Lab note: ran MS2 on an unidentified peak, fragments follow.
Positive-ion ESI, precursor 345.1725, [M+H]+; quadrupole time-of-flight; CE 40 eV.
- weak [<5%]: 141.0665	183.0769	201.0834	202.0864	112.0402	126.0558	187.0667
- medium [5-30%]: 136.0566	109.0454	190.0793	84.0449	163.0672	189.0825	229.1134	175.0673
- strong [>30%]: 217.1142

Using [M+H]+, the arithmetic 345.1725 - 1.0073 gives 344.1652 Da for M.
The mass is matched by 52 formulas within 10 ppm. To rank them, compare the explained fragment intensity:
C18H21FN4O2 +1.1 ppm, 98%
C11H18F2N10O +5.6 ppm, 92%
C13H24N6O3S +6.3 ppm, 90%
C19H25N2O2P -0.4 ppm, 88%
C9H23F2N8O2P +0.8 ppm, 87%
Alternative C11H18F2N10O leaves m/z 112.0402 unexplained; C18H21FN4O2 annotates it as C5H6NO2+.
Top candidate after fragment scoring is C18H21FN4O2 at +1.1 ppm with RDBE 10.
MS2 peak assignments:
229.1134 C14H14FN2+, loss of C4H8N2O2
217.1142 C13H14FN2+, loss of C5H8N2O2
190.0793 C10H9FN3+, loss of C8H13NO2
175.0673 C10H8FN2+, loss of C8H14N2O2
163.0672 C9H8FN2+, loss of C9H14N2O2
141.0665 C6H9N2O2+, loss of C12H13FN2
109.0454 C7H6F+, loss of C11H16N4O2; fluorobenzyl
84.0449 C4H6NO+, loss of C14H16FN3O
Explained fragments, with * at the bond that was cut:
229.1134 *CC(C)(C)C(*)c1nccn1-c1cccc(F)c1
217.1142 *C(c1nccn1-c1cccc(F)c1)C(*)(C)C
175.0673 *C(*)c1nccn1-c1cccc(F)c1
163.0672 *c1nccn1-c1cccc(F)c1
Structure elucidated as CC1(C)CN(C(=O)C2(O)CNC2)C1c1nccn1-c1cccc(F)c1; its formula is C18H21FN4O2.
